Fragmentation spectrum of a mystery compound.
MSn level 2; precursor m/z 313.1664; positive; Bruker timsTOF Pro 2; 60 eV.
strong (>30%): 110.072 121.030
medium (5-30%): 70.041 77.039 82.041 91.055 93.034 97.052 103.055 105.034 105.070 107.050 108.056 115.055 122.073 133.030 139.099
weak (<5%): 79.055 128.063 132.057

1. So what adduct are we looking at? [M+H]+
2. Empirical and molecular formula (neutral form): C17H20N4O2
3. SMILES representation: O=C(NCc1nncn1C1CC1)c1ccccc1OCC1CC1
4. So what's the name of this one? N-[(4-cyclopropyl-4H-1,2,4-triazol-3-yl)methyl]-2-(cyclopropylmethoxy)benzamide
